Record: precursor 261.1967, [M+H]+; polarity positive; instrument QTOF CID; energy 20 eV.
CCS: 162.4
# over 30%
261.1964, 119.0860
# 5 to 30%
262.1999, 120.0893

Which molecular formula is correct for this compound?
C16H24N2O
Which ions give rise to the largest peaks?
119.0860 C9H11+
Which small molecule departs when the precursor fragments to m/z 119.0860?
C7H14N2O
Report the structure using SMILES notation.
C1CCC(C(N)=O)CC1NCc1c(C)cccc1C
